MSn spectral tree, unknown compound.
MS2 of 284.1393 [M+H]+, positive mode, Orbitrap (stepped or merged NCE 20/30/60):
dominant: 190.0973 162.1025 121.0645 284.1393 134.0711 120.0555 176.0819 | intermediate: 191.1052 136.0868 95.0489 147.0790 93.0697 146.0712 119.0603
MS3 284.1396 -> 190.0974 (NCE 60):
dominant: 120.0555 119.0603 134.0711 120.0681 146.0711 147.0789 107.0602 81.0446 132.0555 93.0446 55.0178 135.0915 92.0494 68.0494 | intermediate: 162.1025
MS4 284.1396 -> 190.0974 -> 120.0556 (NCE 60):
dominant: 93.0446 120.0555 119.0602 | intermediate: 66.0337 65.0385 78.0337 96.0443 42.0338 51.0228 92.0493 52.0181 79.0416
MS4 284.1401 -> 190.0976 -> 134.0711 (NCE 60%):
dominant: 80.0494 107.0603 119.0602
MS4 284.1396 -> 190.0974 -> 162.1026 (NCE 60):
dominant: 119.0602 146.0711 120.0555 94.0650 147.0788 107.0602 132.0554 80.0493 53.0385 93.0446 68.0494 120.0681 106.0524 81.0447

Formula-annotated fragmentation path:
C16H18N3O2+ -(C6H6O)-> C10H12N3O+ -(C4H6O)-> C6H6N3+
C16H18N3O2+ -(C6H6O)-> C10H12N3O+ -(C3H4O)-> C7H8N3+
C16H18N3O2+ -(C6H6O)-> C10H12N3O+ -(CO)-> C9H12N3+
Formula: C16H17N3O2
Smiles: CC(Oc1ccccc1)C(=O)Nc1nccnc1C1CC1
